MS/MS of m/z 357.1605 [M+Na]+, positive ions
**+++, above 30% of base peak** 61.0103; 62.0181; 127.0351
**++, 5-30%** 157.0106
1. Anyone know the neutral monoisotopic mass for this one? 334.1715
2. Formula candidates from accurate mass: C18H26N2O2S (-0.7 ppm), C11H26N8S2 (-2.7 ppm), C13H21F3N6O (-4.8 ppm); 18 CHNOPSFCl formulas within 5 ppm
3. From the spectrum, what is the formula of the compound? C18H26N2O2S
4. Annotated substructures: amide; benzene ring; thiazole
5. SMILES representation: CCCCN(CCCC)C(=O)CCn1c(=O)sc2ccccc21
6. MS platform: Orbitrap ID-X
7. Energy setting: NCE 60%
